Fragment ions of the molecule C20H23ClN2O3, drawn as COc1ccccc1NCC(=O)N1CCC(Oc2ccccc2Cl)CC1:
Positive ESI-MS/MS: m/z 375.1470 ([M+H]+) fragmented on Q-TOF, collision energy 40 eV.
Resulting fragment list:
mz,intensity,formula
84.0811,9,C5H10N+
108.0810,2,C7H10N+
120.0451,19,C7H6NO+
121.0528,40,
136.0762,100,C8H10NO+
212.0847,12,C11H15ClNO+
